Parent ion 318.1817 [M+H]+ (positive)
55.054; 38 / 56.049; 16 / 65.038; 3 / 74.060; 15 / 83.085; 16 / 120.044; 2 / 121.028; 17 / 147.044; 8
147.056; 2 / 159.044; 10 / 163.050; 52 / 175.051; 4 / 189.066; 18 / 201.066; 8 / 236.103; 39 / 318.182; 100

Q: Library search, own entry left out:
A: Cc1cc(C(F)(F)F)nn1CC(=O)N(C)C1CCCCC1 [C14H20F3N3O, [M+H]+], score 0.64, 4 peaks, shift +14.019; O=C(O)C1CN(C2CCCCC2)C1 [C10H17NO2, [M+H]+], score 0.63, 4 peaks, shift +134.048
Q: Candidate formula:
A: C17H23N3O3
Q: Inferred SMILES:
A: OC(CNC1CCCCC1)COc1ccc(-c2nnco2)cc1
Q: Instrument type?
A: Orbitrap ID-X, MSn scans merged into one pseudo-MS2
Q: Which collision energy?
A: merged NCE 20/30/40/45/60
